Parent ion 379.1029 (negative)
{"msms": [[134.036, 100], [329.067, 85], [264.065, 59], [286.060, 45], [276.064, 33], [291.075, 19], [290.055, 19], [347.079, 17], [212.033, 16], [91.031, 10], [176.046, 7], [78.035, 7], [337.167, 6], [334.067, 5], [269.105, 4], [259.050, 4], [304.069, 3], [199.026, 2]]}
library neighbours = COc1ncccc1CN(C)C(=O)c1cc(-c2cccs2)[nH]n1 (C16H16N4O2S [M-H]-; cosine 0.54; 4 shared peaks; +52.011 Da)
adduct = [M-H]-
candidate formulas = C10H15F3N10OS (-0.4 ppm), C17H15F3N4O3 (+1.5 ppm), C18H20O9 (-1.5 ppm); 152 CHNOPSFCl formulas within 10 ppm
formula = C17H15F3N4O3
fragments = 347.079 C16H10F3N4O2-, 329.067 C16H8F3N4O-, 212.033 C10H5F3NO-, 176.046 C8H6N3O2-, 134.036 C6H4N3O-
groups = amide; methoxy; benzene ring; pyridine; trifluoromethyl
smiles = FC(F)(F)c1cccc(C(COC)NC(=O)c2ccc3n[nH]c(=O)n3c2)c1
instrument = Bruker timsTOF Pro 2
collision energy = 40 eV
ccs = 188.8
